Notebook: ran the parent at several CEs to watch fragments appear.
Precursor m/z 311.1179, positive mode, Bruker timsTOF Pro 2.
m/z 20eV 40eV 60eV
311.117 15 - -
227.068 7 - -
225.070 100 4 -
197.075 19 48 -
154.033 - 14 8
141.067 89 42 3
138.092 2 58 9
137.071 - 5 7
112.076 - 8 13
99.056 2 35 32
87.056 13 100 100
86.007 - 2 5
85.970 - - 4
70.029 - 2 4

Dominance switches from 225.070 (C10H13N2O2S+) to 87.056 (C3H7N2O+) across the collision energy range.
Q: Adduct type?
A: [M+H]+
Q: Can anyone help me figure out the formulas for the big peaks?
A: 225.070 C10H13N2O2S+; 197.075 C9H13N2OS+; 154.033 C7H8NOS+; 141.067 C6H9N2O2+; 99.056 C4H7N2O+; 87.056 C3H7N2O+
Q: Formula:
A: C13H18N4O3S
Q: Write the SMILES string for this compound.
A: C(=O)(C(C)Sc1nc(O)cc(CCC)n1)N1CCNC1=O
